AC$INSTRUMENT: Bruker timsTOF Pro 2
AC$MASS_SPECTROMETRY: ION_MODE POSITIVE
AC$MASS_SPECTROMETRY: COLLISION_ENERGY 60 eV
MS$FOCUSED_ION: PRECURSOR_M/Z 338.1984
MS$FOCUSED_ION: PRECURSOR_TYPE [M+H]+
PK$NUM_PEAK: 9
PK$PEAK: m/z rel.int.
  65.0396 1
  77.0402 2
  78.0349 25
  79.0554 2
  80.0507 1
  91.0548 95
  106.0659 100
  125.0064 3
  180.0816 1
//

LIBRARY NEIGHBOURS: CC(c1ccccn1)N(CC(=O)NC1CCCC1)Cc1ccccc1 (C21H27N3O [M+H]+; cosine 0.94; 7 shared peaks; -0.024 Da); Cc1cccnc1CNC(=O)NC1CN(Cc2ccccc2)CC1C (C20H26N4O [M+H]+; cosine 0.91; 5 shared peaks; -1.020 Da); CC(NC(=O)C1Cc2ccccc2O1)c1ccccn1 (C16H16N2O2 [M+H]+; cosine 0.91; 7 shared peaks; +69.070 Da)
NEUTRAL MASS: 337.1903
FORMULA: C19H23N5O
SMILES: CC(c1ccccn1)N(Cc1ccccc1)Cc1nc(N(C)C)no1
